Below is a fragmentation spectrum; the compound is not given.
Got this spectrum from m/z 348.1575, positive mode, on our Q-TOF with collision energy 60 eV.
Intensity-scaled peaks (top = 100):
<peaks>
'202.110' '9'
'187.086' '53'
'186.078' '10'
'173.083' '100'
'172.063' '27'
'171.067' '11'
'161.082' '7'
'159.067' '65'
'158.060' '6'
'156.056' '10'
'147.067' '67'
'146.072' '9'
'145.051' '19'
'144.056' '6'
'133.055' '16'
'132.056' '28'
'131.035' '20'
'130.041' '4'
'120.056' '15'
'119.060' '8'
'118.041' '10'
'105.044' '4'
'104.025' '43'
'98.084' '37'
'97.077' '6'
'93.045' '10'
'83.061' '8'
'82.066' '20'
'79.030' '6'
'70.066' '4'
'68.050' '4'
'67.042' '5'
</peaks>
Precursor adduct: [M+H]+. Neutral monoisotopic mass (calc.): 347.1495. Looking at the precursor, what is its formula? C18H18N7O+. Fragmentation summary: 173.083 C9H9N4+, 172.063 C8H6N5+, 159.067 C8H7N4+, 147.067 C7H7N4+, 132.056 C7H6N3+, 131.035 C6H3N4+, 104.025 C5H2N3+, 98.084 C5H10N2+. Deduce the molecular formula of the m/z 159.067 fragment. C8H7N4+. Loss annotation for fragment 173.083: C9H9N3O. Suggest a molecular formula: C18H17N7O. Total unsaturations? 14. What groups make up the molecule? tertiary amine; aniline nitrogen; nitrile; benzene ring; piperazine; pyrimidine. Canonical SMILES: N#Cc1nccnc1N1CCN(Cc2nc3ccccc3c(=O)[nH]2)CC1. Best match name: 3-{4-[(4-oxo-3,4-dihydroquinazolin-2-yl)methyl]piperazin-1-yl}pyrazine-2-carbonitrile.
